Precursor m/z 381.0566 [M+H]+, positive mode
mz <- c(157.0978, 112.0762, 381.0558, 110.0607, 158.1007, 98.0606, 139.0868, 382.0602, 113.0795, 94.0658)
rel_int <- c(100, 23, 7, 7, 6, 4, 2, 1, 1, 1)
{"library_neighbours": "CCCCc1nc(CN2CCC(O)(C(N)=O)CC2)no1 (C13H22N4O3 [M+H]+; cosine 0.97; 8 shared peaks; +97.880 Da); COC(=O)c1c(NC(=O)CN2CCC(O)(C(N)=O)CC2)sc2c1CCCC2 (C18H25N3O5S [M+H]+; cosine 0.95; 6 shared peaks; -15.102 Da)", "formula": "C15H17BrN4O3", "fragments": "157.0978 C7H13N2O2+, 112.0762 C6H10NO+, 110.0607 C6H8NO+", "groups": "amide; alcohol; tertiary amine; benzene ring; piperidine; aryl bromide", "smiles": "NC(=O)C1(O)CCN(Cc2nnc(-c3ccccc3Br)o2)CC1", "instrument": "Bruker timsTOF Pro 2", "collision_energy": "20/40/60 eV combined", "ccs": "181.6"}
